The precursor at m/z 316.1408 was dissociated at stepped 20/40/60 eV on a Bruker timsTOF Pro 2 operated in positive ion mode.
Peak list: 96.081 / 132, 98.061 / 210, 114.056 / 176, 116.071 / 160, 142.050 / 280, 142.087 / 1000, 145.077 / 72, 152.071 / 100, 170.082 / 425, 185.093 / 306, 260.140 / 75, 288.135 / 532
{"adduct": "[M+H]+", "neutral_mass": "315.1331", "precursor_ion": "C15H18N5O3+", "fragments": "170.082 C8H12NO3+; 142.087 C7H12NO2+; 142.050 C6H8NO3+; 114.056 C5H8NO2+; 98.061 C5H8NO+", "formula": "C15H17N5O3", "rdbe": "10", "groups": "carboxylic acid, amide, benzene ring, pyrrolidine", "smiles": "CC(C(=O)N1CCC(C(=O)O)C1)n1nnc(-c2ccccc2)n1"}
